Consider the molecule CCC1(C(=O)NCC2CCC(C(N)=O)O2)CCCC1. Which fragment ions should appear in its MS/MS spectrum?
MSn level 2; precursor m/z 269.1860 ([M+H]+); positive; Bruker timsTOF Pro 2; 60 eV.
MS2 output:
DOMINANT, over 30%: [82.064 [C5H8N+], 83.049 [C5H7O+], 97.102 [C7H13+]]
INTERMEDIATE, 5 to 30%: [67.054 [C5H7+], 69.070 [C5H9+], 80.050 [C5H6N+], 128.070 [C6H10NO2+]]
MINOR, up to 5%: [142.121 [C8H16NO+]]
Ion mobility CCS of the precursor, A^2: 162.3
